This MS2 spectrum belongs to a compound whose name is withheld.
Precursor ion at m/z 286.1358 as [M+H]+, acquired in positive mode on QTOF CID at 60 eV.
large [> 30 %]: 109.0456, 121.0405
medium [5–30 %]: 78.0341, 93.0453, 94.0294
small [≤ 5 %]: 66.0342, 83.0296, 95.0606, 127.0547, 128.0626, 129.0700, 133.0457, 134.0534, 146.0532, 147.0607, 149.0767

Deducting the [M+H]+ adduct from the precursor gives 286.1358 - 1.0073 = 285.1285 Da.
A 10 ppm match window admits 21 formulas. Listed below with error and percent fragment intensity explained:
C13H17F2N3O2 -1.3 ppm, 99%
C8H18ClF2N7 +1.7 ppm, 66%
C16H16FN3O +2.7 ppm, 99%
C11H19N5O2S +9.0 ppm, 71%
C13H20FN3OS -9.1 ppm, 98%
Spectrum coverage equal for C16H16FN3O and C13H17F2N3O2. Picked C16H16FN3O, +2.7 ppm, RDBE 10.
Assigned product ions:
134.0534 C9H7F+, loss of C7H10N3O
121.0405 C6H5N2O+, loss of C10H12FN
109.0456 C7H6F+, loss of C9H11N3O; fluorobenzyl
94.0294 C5H4NO+, loss of C11H13FN2
78.0341 C5H4N+, loss of C11H13FN2O
Cleavage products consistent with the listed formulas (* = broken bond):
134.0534 *CCC(*)c1ccc(F)cc1
121.0405 *C(=O)Nc1cccnc1
109.0456 *C(*)c1ccc(F)cc1
94.0294 *C(=O)N1CCCC1*
Our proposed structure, c1cc(F)ccc1C1CCCN1C(=O)Nc1cccnc1, matches the formula C16H16FN3O.
